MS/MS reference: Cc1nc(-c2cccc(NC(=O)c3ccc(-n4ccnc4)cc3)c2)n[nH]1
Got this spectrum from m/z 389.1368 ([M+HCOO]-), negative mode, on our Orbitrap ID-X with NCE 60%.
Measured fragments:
[67.0297] 11 [C3H3N2-]
[143.0609] 56 [C9H7N2-]
[156.0562] 17 [C9H6N3-]
[171.0558] 3 [C10H7N2O-]
[199.0619] 100 [C10H7N4O-]
